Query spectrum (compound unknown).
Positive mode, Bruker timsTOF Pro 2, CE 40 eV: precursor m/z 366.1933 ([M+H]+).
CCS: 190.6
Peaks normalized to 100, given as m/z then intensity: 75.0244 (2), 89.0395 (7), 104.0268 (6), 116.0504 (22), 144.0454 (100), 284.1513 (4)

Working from [M+H]+: M = 366.1933 - 1.0073 = 365.1860 Da.
formula_candidates=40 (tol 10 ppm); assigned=C20H23N5O2; error=+2.3 ppm; rdbe=12
MS2 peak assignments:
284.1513 C15H18N5O+, loss of C5H6O
144.0454 C9H6NO+, loss of C11H18N4O
116.0504 C8H6N+, loss of C12H18N4O2
89.0395 C7H5+, loss of C13H19N5O2
Substructure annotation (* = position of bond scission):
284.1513 *N1CC2CN(C(=O)c3ccc(-n4ccnn4)cc3)CC2C1
The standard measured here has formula C20H23N5O2 and structure O=C(c1ccc(-n2ccnn2)cc1)N1CC2CN(C(=O)C3CCC3)CC2C1.
